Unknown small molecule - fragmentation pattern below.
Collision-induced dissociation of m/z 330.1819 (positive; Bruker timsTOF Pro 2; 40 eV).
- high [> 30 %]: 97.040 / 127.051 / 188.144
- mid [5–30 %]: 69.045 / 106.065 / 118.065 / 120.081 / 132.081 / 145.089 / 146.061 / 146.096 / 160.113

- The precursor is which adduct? [M+H]+
- MolecularFormula: C18H23N3O3
- SMILES: CCCC1CCc2ccccc2N1C(=O)COCc1nc(C)no1
- Structure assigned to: 2-[(3-methyl-1,2,4-oxadiazol-5-yl)methoxy]-1-(2-propyl-1,2,3,4-tetrahydroquinolin-1-yl)ethan-1-one
